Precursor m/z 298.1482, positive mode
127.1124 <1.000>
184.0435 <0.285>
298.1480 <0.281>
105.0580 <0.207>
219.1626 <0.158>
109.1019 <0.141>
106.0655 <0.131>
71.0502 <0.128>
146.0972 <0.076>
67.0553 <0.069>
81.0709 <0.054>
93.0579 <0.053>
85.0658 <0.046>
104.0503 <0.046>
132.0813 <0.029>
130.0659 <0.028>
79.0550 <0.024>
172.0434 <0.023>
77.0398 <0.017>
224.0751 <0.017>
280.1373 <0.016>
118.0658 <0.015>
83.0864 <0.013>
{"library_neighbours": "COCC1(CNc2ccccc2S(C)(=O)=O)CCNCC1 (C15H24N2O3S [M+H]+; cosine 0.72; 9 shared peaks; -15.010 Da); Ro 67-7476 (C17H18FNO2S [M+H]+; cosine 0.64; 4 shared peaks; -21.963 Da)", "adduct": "[M+H]+", "candidate_formulas": "C15H21ClFN3 (+0.4 ppm), C15H23NO3S (+3.6 ppm), C9H24N5O2PS (+7.0 ppm); 20 CHNOPSFCl formulas within 10 ppm", "formula": "C15H23NO3S", "groups": "sulfone; aniline nitrogen; benzene ring", "smiles": "CS(=O)(=O)c1ccc(NCCCC2CCCCO2)cc1", "instrument": "Bruker timsTOF Pro 2", "collision_energy": "20/40/60 eV combined", "ccs": "176.0"}
